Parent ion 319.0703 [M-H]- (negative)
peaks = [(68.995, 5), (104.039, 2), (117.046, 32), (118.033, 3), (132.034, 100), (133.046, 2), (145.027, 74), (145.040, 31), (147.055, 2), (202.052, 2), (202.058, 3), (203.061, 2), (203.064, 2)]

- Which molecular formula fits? C16H11F3N2O2
- Formula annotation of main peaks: 145.040 C8H5N2O-, 145.027 C7H4F3-, 117.046 C7H5N2-
- Record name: 4-[2-(trifluoromethyl)benzoyl]-1,2,3,4-tetrahydroquinoxalin-2-one
- Which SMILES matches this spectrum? O=C1CN(C(=O)c2ccccc2C(F)(F)F)c2ccccc2N1
- MS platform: Bruker timsTOF Pro 2
- Energy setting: 60 eV
- Collision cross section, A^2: 165.8
